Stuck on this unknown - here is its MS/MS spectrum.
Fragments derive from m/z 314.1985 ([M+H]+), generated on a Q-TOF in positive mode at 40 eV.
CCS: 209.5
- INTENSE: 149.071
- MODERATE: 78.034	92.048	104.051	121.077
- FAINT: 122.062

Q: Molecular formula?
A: C17H23N5O
Q: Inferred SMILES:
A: n1cccc(C(=O)N2CCCC(n3cc(C)cn3)C2)c1N(C)C
